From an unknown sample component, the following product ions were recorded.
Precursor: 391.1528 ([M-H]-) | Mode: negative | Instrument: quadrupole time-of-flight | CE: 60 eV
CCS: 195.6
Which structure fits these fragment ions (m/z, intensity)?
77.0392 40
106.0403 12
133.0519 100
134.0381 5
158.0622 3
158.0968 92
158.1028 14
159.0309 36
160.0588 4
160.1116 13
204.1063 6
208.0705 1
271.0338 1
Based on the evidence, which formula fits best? C20H20N6O3. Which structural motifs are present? carboxylic acid, urea, benzene ring, pyridine, piperidine. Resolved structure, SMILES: O=C(O)c1ccccc1C1CCN(C(=O)Nc2cccnc2-n2cncn2)CC1.
